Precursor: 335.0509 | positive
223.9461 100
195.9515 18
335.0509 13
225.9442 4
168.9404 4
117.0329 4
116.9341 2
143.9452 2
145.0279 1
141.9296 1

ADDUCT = [M+H]+
FORMULA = C14H15BrN4O
PRECURSOR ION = C14H16BrN4O+
SMILES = O=C(NCC1CC=CCC1)c1cnn2cc(Br)cnc12
INSTRUMENT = Bruker timsTOF Pro 2
COLLISION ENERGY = 20/40/60 eV combined
CCS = 168.8
